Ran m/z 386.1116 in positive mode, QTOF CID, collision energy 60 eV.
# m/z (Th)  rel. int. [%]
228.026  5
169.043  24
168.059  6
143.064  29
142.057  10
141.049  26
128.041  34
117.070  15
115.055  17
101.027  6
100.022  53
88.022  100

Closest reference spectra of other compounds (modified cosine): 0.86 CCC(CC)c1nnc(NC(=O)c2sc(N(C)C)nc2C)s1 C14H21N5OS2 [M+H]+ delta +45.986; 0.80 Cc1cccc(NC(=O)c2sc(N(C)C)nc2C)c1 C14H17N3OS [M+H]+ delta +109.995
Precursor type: [M+H]+
Monoisotopic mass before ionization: 385.1031
Candidate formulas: C16H26Cl2FNO2S (-0.5 ppm), C8H17F5N7O3P (-1.9 ppm), C18H19N5OS2 (+3.2 ppm), C10H22ClF2N3O8 (-5.3 ppm); 146 CHNOPSFCl formulas within 10 ppm
Q: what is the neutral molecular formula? C18H19N5OS2
Structural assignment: Cc1nc(N(C)C)sc1C(=O)Nc1nnc(C2(c3ccccc3)CC2)s1
